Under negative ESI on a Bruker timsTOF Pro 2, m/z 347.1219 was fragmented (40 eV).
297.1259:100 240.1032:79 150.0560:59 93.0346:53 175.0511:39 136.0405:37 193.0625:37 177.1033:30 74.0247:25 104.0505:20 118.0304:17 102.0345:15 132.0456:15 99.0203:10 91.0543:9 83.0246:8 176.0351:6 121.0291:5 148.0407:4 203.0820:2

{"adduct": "[M-H]-", "candidate_formulas": "C11H24ClF2N4O2P (-0.5 ppm), C18H18F2N2O3 (+1.8 ppm), C15H25ClF4S (-2.8 ppm), C11H15F3N8O2 (+6.2 ppm), C14H24ClF3O4 (-6.7 ppm); 85 CHNOPSFCl formulas within 10 ppm", "formula": "C18H18F2N2O3", "fragments": "297.1259 C17H17N2O3-; 193.0625 C9H9N2O3-; 177.1033 C10H13N2O-; 175.0511 C9H7N2O2-; 150.0560 C8H8NO2-; 136.0405 C7H6NO2-; 104.0505 C7H6N-; 93.0346 C6H5O-", "groups": "amide, benzene ring", "smiles": "O=C(CNC(=O)c1ccccc1OC(F)F)NCCc1ccccc1"}
